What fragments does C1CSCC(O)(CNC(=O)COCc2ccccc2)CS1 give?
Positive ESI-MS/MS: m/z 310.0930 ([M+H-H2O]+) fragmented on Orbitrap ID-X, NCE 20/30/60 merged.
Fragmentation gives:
ion at 61.0108, 2 | ion at 65.0387, 3 | ion at 70.0650, 7 | ion at 85.0108, 3 | ion at 91.0541, 100 | ion at 99.0263, 5 | ion at 104.9825, 4 | ion at 111.0263, 2 | ion at 116.9830, 5 | ion at 128.0701, 14 | ion at 145.0136, 39 | ion at 151.0571, 8 | ion at 310.0929, 13
